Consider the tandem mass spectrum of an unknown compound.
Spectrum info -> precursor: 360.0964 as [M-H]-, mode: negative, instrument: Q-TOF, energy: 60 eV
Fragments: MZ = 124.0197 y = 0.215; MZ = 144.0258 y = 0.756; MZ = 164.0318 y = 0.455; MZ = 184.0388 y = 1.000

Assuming [M-H]-, what neutral mass results? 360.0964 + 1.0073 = 361.1037 Da.
Mass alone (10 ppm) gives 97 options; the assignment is C18H14F3N3O2, error -0.4 ppm, RDBE 12.
Diagnostic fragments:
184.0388 C9H5F3N-, loss of C9H8N2O2
164.0318 C9H4F2N-, loss of C9H9FN2O2
144.0258 C9H3FN-, loss of C9H10F2N2O2
124.0197 C9H2N-, loss of C9H11F3N2O2
Answer: N-{5H,7H,8H-pyrano[4,3-b]pyridin-3-yl}-6-(trifluoromethyl)-1H-indole-2-carboxamide; C18H14F3N3O2; O=C(Nc1cnc2c(c1)COCC2)c1cc2ccc(C(F)(F)F)cc2[nH]1
